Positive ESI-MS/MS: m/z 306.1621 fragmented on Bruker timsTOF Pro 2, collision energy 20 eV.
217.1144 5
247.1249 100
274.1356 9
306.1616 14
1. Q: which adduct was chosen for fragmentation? [M+H]+
2. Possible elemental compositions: C9H20FN9S (+0.6 ppm), C8H22ClF2N7O (+1.9 ppm), C14H25FNO3P (-2.6 ppm), C16H20FN3O2 (+2.8 ppm), C15H25ClFNO2 (-3.2 ppm); 22 CHNOPSFCl formulas within 10 ppm
3. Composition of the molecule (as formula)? C16H20FN3O2
4. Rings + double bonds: 8
5. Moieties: amide; methoxy; tertiary amine; nitrile; benzene ring; pyrrolidine; aryl fluoride
6. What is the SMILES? c1cc(C#N)c(F)c(CN2CCCC2(COC)C(=O)NC)c1
